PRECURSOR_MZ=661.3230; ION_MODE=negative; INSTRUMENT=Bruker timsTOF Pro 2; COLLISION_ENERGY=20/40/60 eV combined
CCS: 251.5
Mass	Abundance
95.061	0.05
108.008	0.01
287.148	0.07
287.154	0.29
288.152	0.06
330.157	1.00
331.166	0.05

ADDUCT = [2M-H]-
FORMULA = C16H21N5O3
FRAGMENTS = 330.157 C16H20N5O3-; 95.061 C5H7N2-
SMILES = CCc1nccn1C1CCCN(C(=O)Cn2ccc(=O)[nH]c2=O)C1
